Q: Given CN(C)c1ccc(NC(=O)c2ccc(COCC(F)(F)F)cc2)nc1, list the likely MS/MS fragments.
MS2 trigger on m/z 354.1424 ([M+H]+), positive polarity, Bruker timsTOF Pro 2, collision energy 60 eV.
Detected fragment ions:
<p m="79.0418" h="30"/> <C5H5N+>,<p m="89.0387" h="100"/> <C7H5+>,
<p m="93.0574" h="14"/> <C6H7N+>,<p m="94.0653" h="17"/> <C6H8N+>,
<p m="106.0528" h="38"/> <C6H6N2+>,<p m="121.0761" h="18"/> <C7H9N2+>,
<p m="189.0527" h="14"/> <C9H8F3O+>,<p m="217.0478" h="17"/> <C10H8F3O2+>
Ion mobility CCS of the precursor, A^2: 187.9
